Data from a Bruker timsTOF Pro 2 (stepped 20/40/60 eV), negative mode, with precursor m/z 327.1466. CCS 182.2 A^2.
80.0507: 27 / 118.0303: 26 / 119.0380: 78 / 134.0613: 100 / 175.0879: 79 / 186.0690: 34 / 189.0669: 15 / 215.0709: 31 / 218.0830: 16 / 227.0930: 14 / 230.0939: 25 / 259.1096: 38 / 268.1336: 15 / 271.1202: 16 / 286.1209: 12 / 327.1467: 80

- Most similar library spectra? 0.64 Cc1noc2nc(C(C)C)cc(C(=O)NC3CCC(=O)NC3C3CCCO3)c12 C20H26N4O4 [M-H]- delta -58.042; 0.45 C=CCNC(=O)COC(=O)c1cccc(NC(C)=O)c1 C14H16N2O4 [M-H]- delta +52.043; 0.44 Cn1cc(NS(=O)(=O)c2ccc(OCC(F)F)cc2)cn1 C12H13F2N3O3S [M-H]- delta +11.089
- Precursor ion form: [M-H]-
- Formula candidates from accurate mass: C17H20N4O3 (+1.0 ppm), C11H21N8O2P (+4.2 ppm), C13H28O7S (-5.2 ppm), C17H25FO3S (+9.2 ppm), C14H30ClO4P (-9.6 ppm); 45 CHNOPSFCl formulas within 10 ppm
- Formula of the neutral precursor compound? C17H20N4O3
- Proposed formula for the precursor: C17H19N4O3-
- Which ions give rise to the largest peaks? 271.1202 C14H15N4O2-, 227.0930 C12H11N4O-, 189.0669 C10H9N2O2-, 186.0690 C10H8N3O-, 175.0879 C10H11N2O-, 118.0303 C7H4NO-, 80.0507 C5H6N-
- Lost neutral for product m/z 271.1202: C3H4O
- Compound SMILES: c1c(C(C)C)nc2onc(C)c2c1C(=O)Nc1c(C)noc1CC
